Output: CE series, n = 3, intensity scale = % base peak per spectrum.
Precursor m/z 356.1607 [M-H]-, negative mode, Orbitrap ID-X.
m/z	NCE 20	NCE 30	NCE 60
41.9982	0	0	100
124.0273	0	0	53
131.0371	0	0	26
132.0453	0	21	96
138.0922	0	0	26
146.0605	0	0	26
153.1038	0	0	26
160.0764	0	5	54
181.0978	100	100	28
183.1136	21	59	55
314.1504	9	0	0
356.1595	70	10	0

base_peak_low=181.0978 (C9H13N2O2-); base_peak_high=41.9982 (CNO-)
Write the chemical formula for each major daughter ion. 183.1136 C9H15N2O2-, 181.0978 C9H13N2O2-, 160.0764 C10H10NO-, 146.0605 C9H8NO-, 138.0922 C8H12NO-, 132.0453 C8H6NO-, 131.0371 C8H5NO-, 124.0273 C5H4N2O2-. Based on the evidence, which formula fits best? C19H23N3O4. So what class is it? Pyrroloindoles. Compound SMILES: CC(=O)N1c2ccccc2C2(O)CC3C(=O)NC(CC(C)C)C(=O)N3C12. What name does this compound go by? Protubonine A.
